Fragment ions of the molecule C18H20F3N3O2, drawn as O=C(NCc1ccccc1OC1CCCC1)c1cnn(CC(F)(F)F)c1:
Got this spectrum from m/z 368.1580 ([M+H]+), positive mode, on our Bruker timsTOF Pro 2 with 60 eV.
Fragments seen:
77.0392: 0.28
79.0549: 0.18
107.0496: 1.00
151.0481: 0.04
157.0212: 0.04
177.0277: 0.98
194.0541: 0.04
Ion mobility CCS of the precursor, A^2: 186.5
